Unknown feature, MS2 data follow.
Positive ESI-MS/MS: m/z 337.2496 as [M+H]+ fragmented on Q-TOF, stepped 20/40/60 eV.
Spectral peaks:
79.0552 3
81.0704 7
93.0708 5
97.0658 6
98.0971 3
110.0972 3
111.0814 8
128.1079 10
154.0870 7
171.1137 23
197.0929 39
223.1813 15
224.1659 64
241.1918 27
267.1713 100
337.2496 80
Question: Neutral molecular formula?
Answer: C19H32N2O3
Question: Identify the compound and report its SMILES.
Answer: CC(C(=O)NCC1(CNC(=O)C(C)C2CC2)CCOCC1)C1CC1
